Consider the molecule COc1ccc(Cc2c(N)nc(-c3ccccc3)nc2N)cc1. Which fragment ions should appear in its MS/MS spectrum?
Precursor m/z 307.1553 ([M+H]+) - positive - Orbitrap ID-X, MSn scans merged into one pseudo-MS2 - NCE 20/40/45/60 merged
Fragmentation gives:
strong (>30%): 307.155 [C18H19N4O+] 199.098 [C11H11N4+] 104.049
medium (5-30%): 96.055 121.064 [C8H9O+] 79.029 51.023
weak (<5%): 95.049 [C6H7O+] 77.038 [C6H5+] 121.076 292.132 [C17H16N4O+]
